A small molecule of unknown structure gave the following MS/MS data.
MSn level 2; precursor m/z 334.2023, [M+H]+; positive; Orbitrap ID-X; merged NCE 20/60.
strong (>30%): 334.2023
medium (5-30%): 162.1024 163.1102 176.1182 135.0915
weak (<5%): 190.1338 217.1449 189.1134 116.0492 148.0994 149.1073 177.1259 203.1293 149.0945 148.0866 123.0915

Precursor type [M+H]+; M(neutral) = 334.2023 - 1.0073 = 333.1950 Da.
Entry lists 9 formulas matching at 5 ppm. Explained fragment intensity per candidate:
C12H24F5N5 -0.5 ppm, 2%
C20H23N5 -1.0 ppm, 100%
C12H27N7O2S +1.0 ppm, 40%
C19H27NO4 +3.0 ppm, 2%
C17H24FN5O -4.4 ppm, 100%
Coverage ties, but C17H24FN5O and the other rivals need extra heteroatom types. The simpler C20H23N5 is right (-1.0 ppm; RDBE 12).
Assigned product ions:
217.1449 C12H17N4+, loss of C8H7N
190.1338 C11H16N3+, loss of C9H8N2
176.1182 C10H14N3+, loss of C10H10N2
163.1102 C9H13N3+, loss of C11H11N2
162.1024 C9H12N3+, loss of C11H12N2
135.0915 C8H11N2+, loss of C12H13N3
Substructures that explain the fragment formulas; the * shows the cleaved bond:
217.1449 *N1CCN(c2nc(C)nc3c2CCC3)CC1
135.0915 *c1nc(C)nc2c1CCC2
We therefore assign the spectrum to Cc1nc2c(c(N3CCN(Cc4ccc(C#N)cc4)CC3)n1)CCC2, a compound of formula C20H23N5.
